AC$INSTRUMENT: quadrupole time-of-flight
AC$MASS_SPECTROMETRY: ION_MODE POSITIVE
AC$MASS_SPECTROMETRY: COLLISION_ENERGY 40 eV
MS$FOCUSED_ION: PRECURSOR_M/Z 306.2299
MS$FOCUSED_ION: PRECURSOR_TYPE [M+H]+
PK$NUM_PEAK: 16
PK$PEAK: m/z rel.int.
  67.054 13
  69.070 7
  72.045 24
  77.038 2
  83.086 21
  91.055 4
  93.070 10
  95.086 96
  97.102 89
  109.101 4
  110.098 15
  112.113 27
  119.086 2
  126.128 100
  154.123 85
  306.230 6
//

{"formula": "C16H27N5O", "name": "2-(5-cyclohexyl-1H-1,2,3,4-tetrazol-1-yl)-N-(cyclohexylmethyl)acetamide", "smiles": "O=C(Cn1nnnc1C1CCCCC1)NCC1CCCCC1"}
